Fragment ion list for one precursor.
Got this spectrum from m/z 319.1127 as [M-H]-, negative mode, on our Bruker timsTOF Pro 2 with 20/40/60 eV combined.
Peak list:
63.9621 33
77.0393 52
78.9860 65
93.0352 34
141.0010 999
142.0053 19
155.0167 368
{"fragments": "155.0167 C7H7O2S-; 141.0010 C6H5O2S-; 78.9860 CH3O2S-", "formula": "C16H20N2O3S", "rdbe": "8", "smiles": "C(CC)(CS(=O)(=O)c1ccccc1)NC(=O)c1cccn1C"}
